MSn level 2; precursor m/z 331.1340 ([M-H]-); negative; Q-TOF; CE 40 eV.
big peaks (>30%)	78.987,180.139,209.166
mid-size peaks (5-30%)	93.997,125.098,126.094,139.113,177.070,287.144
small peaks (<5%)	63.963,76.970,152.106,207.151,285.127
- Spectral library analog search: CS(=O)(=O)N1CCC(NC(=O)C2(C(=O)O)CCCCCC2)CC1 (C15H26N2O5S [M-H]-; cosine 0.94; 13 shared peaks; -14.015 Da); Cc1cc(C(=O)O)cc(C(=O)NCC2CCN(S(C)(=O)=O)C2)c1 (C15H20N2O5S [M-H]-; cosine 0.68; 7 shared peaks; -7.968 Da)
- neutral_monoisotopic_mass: 332.1406
- Candidate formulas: C14H24N2O5S (+2.1 ppm), C10H23F2N4O4P (-3.7 ppm), C12H26FO7P (+3.8 ppm), C18H16N6O (+8.2 ppm); 57 CHNOPSFCl formulas within 10 ppm
- Suggest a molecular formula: C14H24N2O5S
- Does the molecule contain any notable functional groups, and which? carboxylic acid, amide, sulfonamide, piperidine
- Structure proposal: CS(=O)(=O)N1CCC(NC(=O)C2(C(=O)O)CCCCC2)CC1
- Record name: 1-[(1-methanesulfonylpiperidin-4-yl)carbamoyl]cyclohexane-1-carboxylic acid
